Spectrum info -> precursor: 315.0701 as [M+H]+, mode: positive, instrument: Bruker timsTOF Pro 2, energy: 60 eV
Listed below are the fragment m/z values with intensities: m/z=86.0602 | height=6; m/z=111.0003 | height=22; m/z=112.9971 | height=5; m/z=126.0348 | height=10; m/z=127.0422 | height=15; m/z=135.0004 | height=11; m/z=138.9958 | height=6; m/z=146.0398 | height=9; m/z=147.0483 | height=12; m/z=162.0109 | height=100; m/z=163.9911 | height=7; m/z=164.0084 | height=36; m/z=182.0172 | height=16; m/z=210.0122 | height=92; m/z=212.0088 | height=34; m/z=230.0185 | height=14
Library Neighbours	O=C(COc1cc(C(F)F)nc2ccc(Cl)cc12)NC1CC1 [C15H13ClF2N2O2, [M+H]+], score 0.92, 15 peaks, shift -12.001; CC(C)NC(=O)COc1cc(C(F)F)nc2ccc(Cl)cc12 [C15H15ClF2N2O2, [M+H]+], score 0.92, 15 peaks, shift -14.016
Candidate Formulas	C14H13ClF2N2O2 (-1.7 ppm), C13H14O9 (-3.1 ppm), C12H18ClF2O3P (-7.0 ppm); 73 CHNOPSFCl formulas within 10 ppm
Formula	C14H13ClF2N2O2
Fragments	210.0122 C10H6ClFNO+, 182.0172 C9H6ClFN+, 162.0109 C9H5ClN+
Smiles	CCNC(=O)COc1cc(C(F)F)nc2ccc(Cl)cc12
Name	2-{[6-chloro-2-(difluoromethyl)quinolin-4-yl]oxy}-N-ethylacetamide
